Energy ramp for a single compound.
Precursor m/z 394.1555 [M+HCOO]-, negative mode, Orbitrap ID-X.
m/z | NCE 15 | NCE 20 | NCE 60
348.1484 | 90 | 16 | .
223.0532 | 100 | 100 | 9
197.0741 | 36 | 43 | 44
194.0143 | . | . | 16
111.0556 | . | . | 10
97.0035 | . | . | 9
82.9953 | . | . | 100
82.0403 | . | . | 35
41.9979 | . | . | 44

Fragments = 348.1484 C16H22N5O2S-, 41.9979 CNO-
Formula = C16H23N5O2S
Smiles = CCCn1nccc1NC(=O)NC(CC)C(=O)NCc1cccs1
